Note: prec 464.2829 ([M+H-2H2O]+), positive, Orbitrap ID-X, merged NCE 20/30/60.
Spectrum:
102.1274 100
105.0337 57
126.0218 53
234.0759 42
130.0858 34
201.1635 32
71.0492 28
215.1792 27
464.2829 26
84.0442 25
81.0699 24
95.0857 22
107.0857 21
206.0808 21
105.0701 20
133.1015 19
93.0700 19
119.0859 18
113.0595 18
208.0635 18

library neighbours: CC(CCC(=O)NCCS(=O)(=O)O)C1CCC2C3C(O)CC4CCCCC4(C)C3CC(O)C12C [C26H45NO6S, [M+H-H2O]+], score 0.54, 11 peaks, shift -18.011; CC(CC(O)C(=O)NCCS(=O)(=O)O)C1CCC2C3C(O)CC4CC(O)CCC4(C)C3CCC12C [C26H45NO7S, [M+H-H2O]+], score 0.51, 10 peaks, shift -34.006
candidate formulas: C26H45NO6S (0.0 ppm), C21H46ClN5O4S (+1.7 ppm), C20H46N5O5PS (+2.1 ppm), C28H47Cl2NO2 (-3.3 ppm); 52 CHNOPSFCl formulas within 5 ppm
formula: C26H45NO6S
precursor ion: C26H42NO4S+
fragments: 215.1792 C16H23+; 201.1635 C15H21+; 126.0218 C2H8NO3S+; 102.1274 C6H16N+; 71.0492 C4H7O+
class: Lipids and lipid-like molecules > Steroids and steroid derivatives > Bile acids, alcohols and derivatives
np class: Terpenoids > Steroids
groups: amide, alcohol, sulfonic acid, steroid-type tetracycle
smiles: CC(CCC(=O)NCCS(=O)(=O)O)C1CCC2C3C(O)CC4CC(O)CCC4(C)C3CCC12C
reported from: Homo sapiens
